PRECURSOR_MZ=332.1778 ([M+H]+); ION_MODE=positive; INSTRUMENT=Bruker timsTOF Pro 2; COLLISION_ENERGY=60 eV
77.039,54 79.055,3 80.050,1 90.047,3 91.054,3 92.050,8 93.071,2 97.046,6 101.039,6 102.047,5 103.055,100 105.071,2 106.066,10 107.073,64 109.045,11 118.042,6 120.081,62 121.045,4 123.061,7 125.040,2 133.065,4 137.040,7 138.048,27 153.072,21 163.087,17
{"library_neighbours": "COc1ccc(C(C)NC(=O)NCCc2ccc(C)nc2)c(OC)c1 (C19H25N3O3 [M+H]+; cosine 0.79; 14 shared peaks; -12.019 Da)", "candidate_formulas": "C18H22FN3O2 (+2.8 ppm), C13H20F3N7 (-8.2 ppm), C13H25N5O3S (+8.2 ppm), C16H30NO2PS (-8.9 ppm), C11H27FN3O5P (+9.9 ppm); 37 CHNOPSFCl formulas within 10 ppm", "formula": "C18H22FN3O2", "fragments": "120.081 C8H10N+; 107.073 C7H9N+; 103.055 C8H7+", "diagnostic_ions": "109.045 = fluorobenzyl", "rdbe": "9", "smiles": "COc1cccc(F)c1C(C)NC(=O)NCCc1ccc(C)nc1"}
